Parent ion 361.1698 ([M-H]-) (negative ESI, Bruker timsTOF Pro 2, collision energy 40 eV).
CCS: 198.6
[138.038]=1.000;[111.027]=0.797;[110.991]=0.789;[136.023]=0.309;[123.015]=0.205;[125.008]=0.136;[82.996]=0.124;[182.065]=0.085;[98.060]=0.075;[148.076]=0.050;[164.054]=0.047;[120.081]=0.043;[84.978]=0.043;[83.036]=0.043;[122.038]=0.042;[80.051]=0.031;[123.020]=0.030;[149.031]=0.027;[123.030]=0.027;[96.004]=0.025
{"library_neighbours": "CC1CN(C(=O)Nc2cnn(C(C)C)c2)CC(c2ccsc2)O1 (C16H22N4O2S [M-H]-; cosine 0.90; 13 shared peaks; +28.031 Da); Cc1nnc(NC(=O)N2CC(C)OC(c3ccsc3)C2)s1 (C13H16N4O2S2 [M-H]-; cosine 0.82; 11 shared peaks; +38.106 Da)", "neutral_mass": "362.1776", "formula": "C18H26N4O2S", "fragments": "138.038 C7H8NS-, 111.027 C6H7S-, 110.991 C5H3OS-", "groups": "urea, morpholine, thiophene, pyrazole", "smiles": "CCC(C)n1ncc(NC(=O)N2CC(C)OC(c3ccsc3)C2)c1C", "name": "N-[1-(butan-2-yl)-5-methyl-1H-pyrazol-4-yl]-2-methyl-6-(thiophen-3-yl)morpholine-4-carboxamide"}
